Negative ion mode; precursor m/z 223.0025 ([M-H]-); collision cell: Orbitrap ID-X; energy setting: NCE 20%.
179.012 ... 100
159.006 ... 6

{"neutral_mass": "224.0097", "formula": "C8H4F4O3", "name": "4-(difluoromethoxy)-2,6-difluorobenzoic acid", "smiles": "O=C(O)c1c(F)cc(OC(F)F)cc1F"}
